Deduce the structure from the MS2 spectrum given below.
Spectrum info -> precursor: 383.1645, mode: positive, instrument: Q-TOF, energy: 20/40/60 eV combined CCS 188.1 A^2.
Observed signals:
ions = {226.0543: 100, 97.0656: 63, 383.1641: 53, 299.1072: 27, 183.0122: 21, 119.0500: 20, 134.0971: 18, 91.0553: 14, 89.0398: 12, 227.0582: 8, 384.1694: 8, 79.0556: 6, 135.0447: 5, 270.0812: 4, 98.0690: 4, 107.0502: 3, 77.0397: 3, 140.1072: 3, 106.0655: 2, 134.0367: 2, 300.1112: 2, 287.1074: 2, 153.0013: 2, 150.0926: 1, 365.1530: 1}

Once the [M+H]+ adduct is accounted for, M = 383.1645 - 1.0073 = 382.1572 Da.
Mass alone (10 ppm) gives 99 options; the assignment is C18H26N2O5S, error +2.6 ppm, RDBE 7.
Product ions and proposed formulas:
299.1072 C13H19N2O4S+, loss of C5H8O
226.0543 C10H12NO3S+, loss of C8H15NO2
183.0122 C8H7O3S+, loss of C10H20N2O2
134.0971 C9H12N+, loss of C9H15NO5S
119.0500 C8H7O+, loss of C10H20N2O4S
97.0656 C6H9O+, loss of C12H18N2O4S
91.0553 C7H7+, loss of C11H20N2O5S
Result: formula C18H26N2O5S, SMILES N1(C(=O)c2cc(S(=O)(=O)NCC)ccc2C)CCOC2(CCCOC2)C1
